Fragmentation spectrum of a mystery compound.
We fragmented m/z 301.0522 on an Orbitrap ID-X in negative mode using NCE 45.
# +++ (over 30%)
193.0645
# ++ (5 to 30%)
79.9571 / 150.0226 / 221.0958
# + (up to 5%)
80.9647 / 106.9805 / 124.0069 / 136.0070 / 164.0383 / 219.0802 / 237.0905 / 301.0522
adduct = [M-H]-
formula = C8H18N2O6S2
smiles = N1(CCS(=O)(=O)O)CCN(CCS(=O)(=O)O)CC1
name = PIPES
